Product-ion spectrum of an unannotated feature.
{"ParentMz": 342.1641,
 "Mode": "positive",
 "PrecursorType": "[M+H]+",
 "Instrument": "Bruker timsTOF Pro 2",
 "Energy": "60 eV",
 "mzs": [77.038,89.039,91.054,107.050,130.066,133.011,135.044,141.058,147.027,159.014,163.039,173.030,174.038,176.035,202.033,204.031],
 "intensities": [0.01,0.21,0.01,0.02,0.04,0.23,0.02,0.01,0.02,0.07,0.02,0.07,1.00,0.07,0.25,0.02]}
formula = C19H23N3OS
rdbe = 10
smiles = Cc1nc(-c2ccc(C(=O)N3CC4CCN(C)CC4C3)cc2)cs1
